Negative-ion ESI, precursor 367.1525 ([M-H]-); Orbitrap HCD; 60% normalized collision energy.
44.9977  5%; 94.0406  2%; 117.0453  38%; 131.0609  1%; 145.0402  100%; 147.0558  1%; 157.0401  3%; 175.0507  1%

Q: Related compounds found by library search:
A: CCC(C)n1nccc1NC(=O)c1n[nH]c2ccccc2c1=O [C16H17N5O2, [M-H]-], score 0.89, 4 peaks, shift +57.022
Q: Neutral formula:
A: C18H20N6O3
Q: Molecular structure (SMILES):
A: O=C(C(O)C(O)c1nc2ccccc2[nH]1)N1CCN(c2ncccn2)CC1
